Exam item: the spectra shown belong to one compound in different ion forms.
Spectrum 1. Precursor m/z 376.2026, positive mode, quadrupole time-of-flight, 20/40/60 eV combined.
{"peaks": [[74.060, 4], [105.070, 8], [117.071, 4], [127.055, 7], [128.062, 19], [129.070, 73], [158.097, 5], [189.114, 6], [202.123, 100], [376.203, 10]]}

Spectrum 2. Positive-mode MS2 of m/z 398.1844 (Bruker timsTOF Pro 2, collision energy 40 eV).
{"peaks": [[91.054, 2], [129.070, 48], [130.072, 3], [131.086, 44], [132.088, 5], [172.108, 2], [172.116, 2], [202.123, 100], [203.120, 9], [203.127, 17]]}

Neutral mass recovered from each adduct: 375.1953 from 376.2026 as [M+H]+; 375.1952 from 398.1844 as [M+Na]+.
Formula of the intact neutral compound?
C23H25N3O2
Assigned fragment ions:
from the [M+Na]+ precursor, 202.123 C13H16NO+; 131.086 C10H11+; 129.070 C10H9+
Translate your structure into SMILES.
Cc1ccccc1Cc1noc(CN2CCOC3(CCc4ccccc43)C2)n1
Common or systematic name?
4'-({3-[(2-methylphenyl)methyl]-1,2,4-oxadiazol-5-yl}methyl)-2,3-dihydrospiro[indene-1,2'-morpholine]
